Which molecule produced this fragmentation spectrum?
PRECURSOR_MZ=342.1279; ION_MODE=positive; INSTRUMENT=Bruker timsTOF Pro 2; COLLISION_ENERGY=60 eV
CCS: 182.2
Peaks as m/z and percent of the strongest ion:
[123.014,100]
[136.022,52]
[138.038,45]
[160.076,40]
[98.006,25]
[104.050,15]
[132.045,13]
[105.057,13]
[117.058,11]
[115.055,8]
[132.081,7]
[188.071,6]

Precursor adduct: [M+H]+. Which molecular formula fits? C18H19N3O2S. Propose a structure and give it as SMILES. O=C(NC(c1nccs1)C1CC1)c1cccc(N2CCCC2=O)c1.
